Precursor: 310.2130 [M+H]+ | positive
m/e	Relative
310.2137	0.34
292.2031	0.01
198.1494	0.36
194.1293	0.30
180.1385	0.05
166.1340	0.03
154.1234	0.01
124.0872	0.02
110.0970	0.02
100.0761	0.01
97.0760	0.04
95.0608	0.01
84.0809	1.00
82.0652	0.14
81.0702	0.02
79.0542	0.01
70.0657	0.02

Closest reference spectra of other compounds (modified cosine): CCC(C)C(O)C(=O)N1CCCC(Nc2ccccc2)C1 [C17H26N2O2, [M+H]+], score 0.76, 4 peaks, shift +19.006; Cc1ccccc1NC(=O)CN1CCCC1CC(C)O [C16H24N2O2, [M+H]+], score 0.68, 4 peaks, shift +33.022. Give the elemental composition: C16H27N3O3. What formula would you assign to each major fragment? 198.1494 C11H20NO2+, 194.1293 C10H16N3O+, 84.0809 C5H10N+. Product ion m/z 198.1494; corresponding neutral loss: C5H8N2O. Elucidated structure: CCCc1noc(CN2CCCC2C2COCCC2(C)O)n1. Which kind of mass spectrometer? Bruker timsTOF Pro 2. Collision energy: 20/40/60 eV combined. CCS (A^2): 173.5.
